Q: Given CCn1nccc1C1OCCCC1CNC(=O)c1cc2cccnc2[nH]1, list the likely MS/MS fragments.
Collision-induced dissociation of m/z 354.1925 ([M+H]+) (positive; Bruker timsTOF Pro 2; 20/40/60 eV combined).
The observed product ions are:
81.0456 (5) (C4H5N2+) / 90.0345 (3) (C6H4N+) / 94.0655 (3) (C6H8N+) / 97.0654 (4) (C6H9O+) / 109.0768 (8) (C6H9N2+) / 117.0453 (19) (C7H5N2+)
119.0611 (3) (C7H7N2+) / 121.0773 (3) (C7H9N2+) / 135.0924 (6) (C8H11N2+) / 145.0403 (70) (C8H5N2O+) / 147.0917 (3) (C9H11N2+) / 149.1082 (4) (C9H13N2+)
174.0668 (5) (C9H8N3O+) / 181.1343 (100) (C10H17N2O+) / 193.1342 (44) (C11H17N2O+) / 354.1931 (33) (C19H24N5O2+)
